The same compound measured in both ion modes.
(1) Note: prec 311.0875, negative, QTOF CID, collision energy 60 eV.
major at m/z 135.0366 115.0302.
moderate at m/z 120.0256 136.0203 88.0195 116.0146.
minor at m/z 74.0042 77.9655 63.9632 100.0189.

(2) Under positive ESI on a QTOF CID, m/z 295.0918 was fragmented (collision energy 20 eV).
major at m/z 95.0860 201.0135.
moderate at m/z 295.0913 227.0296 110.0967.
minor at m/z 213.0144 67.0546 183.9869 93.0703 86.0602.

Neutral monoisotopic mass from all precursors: 312.0948 from 311.0875 as [M-H]-; 312.0951 from 295.0918 as [M+H-H2O]+.
From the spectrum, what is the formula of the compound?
C14H17FN2O3S
Annotate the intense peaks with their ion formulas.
from the [M+H-H2O]+ precursor, 227.0296 C9H8FN2O2S+, 213.0144 C8H6FN2O2S+, 201.0135 C7H6FN2O2S+, 110.0967 C7H12N+, 95.0860 C7H11+
Translate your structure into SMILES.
C1CCC(C)(CO)C1NS(=O)(=O)c1cccc(F)c1C#N
